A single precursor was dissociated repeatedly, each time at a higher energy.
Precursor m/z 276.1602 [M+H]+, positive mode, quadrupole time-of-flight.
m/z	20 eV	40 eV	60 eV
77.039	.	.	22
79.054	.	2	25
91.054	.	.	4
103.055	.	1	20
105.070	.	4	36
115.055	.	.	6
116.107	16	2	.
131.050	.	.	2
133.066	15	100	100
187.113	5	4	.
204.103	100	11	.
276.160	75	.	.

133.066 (C9H9O+) becomes the base peak at high energy, while 204.103 (C12H14NO2+) holds that role at low energy.
fragments: 204.103 C12H14NO2+, 133.066 C9H9O+, 116.107 C6H14NO+, 105.070 C8H9+, 103.055 C8H7+, 79.054 C6H7+, 77.039 C6H5+
formula: C16H21NO3
smiles: CC1(C)COCCN1C(=O)Cc1ccc2c(c1)CCO2
name: 2-(2,3-dihydro-1-benzofuran-5-yl)-1-(3,3-dimethylmorpholin-4-yl)ethan-1-one
